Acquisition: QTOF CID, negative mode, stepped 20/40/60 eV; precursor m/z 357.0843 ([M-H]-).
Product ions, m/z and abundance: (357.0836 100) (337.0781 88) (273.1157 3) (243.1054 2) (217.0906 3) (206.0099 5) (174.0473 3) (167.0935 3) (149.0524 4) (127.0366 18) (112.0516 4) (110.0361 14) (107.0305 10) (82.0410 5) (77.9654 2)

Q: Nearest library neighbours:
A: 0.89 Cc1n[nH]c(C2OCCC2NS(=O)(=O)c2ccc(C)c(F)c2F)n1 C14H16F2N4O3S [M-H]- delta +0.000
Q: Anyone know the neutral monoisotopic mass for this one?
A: 358.0911
Q: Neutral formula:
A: C14H16F2N4O3S
Q: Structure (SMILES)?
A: C1(NS(=O)(=O)c2cc(F)c(C)cc2F)CCOC1c1nc(C)n[nH]1
